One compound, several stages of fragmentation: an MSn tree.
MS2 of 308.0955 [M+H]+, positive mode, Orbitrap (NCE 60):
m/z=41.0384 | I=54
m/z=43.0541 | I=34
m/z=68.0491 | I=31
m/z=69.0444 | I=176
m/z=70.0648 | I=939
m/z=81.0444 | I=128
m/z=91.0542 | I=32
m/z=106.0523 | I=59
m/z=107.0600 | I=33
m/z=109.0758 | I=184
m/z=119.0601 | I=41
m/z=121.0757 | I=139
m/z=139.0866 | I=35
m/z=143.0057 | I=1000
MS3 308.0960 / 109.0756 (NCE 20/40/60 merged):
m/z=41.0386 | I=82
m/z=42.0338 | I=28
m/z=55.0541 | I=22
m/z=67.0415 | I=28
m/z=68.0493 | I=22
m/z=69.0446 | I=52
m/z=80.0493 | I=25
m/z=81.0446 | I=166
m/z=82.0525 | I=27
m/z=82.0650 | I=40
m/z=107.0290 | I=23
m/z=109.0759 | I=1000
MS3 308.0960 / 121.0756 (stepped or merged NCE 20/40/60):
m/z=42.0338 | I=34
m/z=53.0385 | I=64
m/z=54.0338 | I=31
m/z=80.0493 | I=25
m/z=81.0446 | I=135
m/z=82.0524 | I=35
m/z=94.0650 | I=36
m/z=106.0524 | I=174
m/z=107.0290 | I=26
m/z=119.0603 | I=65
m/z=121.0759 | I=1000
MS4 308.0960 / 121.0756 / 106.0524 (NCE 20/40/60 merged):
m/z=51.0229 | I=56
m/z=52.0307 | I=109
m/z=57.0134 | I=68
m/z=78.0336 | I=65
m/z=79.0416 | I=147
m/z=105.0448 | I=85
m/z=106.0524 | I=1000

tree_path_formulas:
C15H16ClFN3O+, minus C9H7ClFNO gives C6H9N2+
C15H16ClFN3O+, minus C8H7ClFNO gives C7H9N2+, minus CH3 gives C6H6N2+
FORMULA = C15H15ClFN3O
SMILES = O=C(Cc1c(F)cccc1Cl)N1CC(Cn2ccnc2)C1
